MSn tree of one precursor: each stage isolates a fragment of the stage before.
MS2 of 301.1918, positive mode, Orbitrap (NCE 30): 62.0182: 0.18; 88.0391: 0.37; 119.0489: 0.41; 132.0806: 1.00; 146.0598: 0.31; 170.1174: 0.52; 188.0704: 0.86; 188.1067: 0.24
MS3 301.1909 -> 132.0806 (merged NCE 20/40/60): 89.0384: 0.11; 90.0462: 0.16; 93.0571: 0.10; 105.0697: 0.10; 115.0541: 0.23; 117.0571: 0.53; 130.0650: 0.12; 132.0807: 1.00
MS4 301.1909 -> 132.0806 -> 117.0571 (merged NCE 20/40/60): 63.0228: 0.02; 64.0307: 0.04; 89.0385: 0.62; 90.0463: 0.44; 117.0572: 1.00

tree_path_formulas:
C18H25N2O2+ -(C9H15NO2)-> C9H10N+ -(CH3)-> C8H7N+
1. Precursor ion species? [M+H]+
2. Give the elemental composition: C18H24N2O2
3. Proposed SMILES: O=C(O)C(Cc1c[nH]c2ccccc12)NCC1CCCCC1
4. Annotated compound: N-(cyclohexylmethyl)tryptophan
